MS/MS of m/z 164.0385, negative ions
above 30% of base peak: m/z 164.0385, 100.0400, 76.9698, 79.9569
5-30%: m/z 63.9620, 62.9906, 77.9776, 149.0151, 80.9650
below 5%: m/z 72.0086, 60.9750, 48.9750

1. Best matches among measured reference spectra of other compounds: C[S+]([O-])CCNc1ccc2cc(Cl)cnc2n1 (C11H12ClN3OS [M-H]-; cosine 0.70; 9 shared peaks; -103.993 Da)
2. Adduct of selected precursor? [M-H]-
3. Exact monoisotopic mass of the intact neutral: 165.0460
4. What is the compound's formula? C5H11NO3S
5. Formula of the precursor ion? C5H10NO3S-
6. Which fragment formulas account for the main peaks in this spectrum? 100.0400 C4H6NO2-; 79.9569 O3S-; 62.9906 CH3OS-
7. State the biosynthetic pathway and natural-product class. Amino acids and Peptides > Small peptides > Aminoacids
8. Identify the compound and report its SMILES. C[S+]([O-])CCC(N)C(=O)O
9. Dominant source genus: Bombyx
10. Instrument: Orbitrap ID-X
11. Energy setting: NCE 15
